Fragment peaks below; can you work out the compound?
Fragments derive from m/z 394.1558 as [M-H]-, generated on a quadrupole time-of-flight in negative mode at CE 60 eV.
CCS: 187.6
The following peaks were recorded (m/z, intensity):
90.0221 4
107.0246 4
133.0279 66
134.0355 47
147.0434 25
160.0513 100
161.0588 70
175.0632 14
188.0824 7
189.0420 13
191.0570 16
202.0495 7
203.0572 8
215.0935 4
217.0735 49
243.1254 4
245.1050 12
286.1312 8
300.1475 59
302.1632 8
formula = C17H25N5O4S
smiles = CCS(=O)(=O)N1CCC(C(C)N(C)C(=O)c2ccc3[nH]c(=O)[nH]c3n2)CC1
